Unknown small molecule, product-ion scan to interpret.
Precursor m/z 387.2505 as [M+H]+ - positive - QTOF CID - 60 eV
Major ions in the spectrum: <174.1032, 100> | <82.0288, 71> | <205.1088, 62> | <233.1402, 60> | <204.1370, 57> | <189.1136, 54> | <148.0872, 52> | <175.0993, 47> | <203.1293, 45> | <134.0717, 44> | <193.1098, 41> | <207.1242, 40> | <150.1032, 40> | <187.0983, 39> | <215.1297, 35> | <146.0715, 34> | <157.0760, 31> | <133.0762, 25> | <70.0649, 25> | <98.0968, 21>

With [M+H]+ as the ion type, we get M = 387.2505 - 1.0073 = 386.2432.
45 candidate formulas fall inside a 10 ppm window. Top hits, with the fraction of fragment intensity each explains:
C20H30N6O2 +0.5 ppm, 100%
C18H29F3N6 +6.8 ppm, 84%
C20H35FN2O2S +7.5 ppm, 85%
C15H28F2N10 -8.9 ppm, 88%
m/z 193.1098: C9H13N4O+ (C20H30N6O2); unassigned (C15H28F2N10).
Looks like C20H30N6O2 is the answer: fragments fit, +0.5 ppm, RDBE 9.
Product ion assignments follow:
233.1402 C12H17N4O+, loss of C8H14N2O
205.1088 C10H13N4O+, loss of C10H18N2O
203.1293 C11H15N4+, loss of C9H16N2O2
189.1136 C10H13N4+, loss of C10H18N2O2
175.0993 C9H11N4+, loss of C11H20N2O2
174.1032 C10H12N3+, loss of C10H19N3O2
148.0872 C8H10N3+, loss of C12H21N3O2
134.0717 C7H8N3+, loss of C13H23N3O2
82.0288 C4H4NO+, loss of C16H27N5O
Bond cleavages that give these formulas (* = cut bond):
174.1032 *c1nc(C)c(C)c(N2CCC(*)C2)n1
This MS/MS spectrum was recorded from CCc1nocc1CN(C)C(=O)c1nc(C)c(C)c(N2CCC(N(C)C)C2)n1, which has the formula C20H30N6O2.
